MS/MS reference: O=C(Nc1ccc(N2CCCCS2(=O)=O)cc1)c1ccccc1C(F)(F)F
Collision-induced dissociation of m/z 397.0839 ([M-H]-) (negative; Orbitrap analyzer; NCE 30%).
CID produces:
Weak (up to 5%): 285.0833 / 273.1023 / 185.0708. Medium (5 to 30%): 397.0828 / 313.1146 / 305.0896 / 145.0262. Strong (over 30%): 333.1208 / 331.1051 / 64.9696 / 63.9618.
